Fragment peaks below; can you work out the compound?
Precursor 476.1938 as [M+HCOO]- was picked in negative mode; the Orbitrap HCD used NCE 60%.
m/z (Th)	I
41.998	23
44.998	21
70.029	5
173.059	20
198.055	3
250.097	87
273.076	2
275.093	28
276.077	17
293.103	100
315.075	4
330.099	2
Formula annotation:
C24H25N5O3
Compound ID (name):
Btk inhibitor 2
Output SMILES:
C=CC(=O)N1CCCC(n2nc(-c3ccc(Oc4ccccc4)cc3)c(C(N)=O)c2N)C1
